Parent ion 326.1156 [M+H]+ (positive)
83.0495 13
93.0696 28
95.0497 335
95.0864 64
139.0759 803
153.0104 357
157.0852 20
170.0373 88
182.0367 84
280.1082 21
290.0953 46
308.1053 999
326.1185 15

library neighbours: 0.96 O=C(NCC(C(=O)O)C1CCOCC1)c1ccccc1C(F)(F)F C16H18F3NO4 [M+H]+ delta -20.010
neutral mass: 325.1081
candidate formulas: C16H20ClNO4 (+0.7 ppm), C9H20ClN7O2S (-1.4 ppm), C10H12F5N7 (+2.7 ppm), C15H15N7S (-8.1 ppm); 56 CHNOPSFCl formulas within 10 ppm
formula: C16H20ClNO4
precursor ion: C16H21ClNO4+
fragments: 308.1053 C16H19ClNO3+; 153.0104 C8H6ClO+; 139.0759 C8H11O2+
name: 3-[(3-chloro-5-methylphenyl)formamido]-2-(oxan-4-yl)propanoic acid
smiles: Cc1cc(Cl)cc(C(=O)NCC(C(=O)O)C2CCOCC2)c1
instrument: Bruker timsTOF Pro 2
collision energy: 20 eV
ccs: 177.6
